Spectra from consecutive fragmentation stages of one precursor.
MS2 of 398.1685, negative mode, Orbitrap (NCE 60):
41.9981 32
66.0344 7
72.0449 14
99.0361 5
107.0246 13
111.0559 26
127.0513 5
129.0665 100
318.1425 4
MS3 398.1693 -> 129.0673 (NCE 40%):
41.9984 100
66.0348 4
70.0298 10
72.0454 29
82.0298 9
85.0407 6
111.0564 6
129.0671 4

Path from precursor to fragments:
C19H23F3N3O3- -(C14H14F3NO)-> C5H9N2O2-
{"adduct": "[M-H]-", "formula": "C19H24F3N3O3", "smiles": "CC(=O)N1CC(O)CC1C(=O)NC1CN(CC(F)(F)F)CC1c1ccccc1"}
